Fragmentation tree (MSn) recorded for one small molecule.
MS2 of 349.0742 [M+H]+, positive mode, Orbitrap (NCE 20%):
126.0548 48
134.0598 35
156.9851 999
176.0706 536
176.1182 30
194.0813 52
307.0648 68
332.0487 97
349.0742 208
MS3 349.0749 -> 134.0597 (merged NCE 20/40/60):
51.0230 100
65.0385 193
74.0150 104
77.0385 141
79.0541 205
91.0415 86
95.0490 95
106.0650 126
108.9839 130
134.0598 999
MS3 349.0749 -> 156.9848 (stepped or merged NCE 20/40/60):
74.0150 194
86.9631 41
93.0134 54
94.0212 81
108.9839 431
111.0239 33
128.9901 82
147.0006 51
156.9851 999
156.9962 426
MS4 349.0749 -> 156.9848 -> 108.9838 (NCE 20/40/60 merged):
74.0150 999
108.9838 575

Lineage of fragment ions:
C17H15ClFN2O3+ -(C9H7ClFNO2)-> C8H8NO+
C17H15ClFN2O3+ -(C10H12N2O2)-> C7H3ClFO+ -(CHFO)-> C6H2Cl+
State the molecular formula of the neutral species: C17H14ClFN2O3
Connectivity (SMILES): Cc1noc(C)c1-c1ccc(CNC(=O)c2c(F)cccc2Cl)o1
